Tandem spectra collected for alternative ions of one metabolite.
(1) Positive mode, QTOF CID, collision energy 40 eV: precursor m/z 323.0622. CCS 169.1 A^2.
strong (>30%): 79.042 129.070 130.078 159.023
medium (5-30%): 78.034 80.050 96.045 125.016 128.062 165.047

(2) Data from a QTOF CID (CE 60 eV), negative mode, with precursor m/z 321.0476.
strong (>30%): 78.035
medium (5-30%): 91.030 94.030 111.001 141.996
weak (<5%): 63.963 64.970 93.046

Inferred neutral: 322.0549 from 323.0622 as [M+H]+, 322.0549 from 321.0476 as [M-H]-
FORMULA	C15H15ClN2O2S
FRAGMENTS	from the [M+H]+ precursor, 130.078 C10H10+, 129.070 C10H9+, 128.062 C10H8+, 80.050 C5H6N+, 79.042 C5H5N+
SMILES	O=S(=O)(NC(c1ccc(Cl)cc1)C1CC1)c1cccnc1
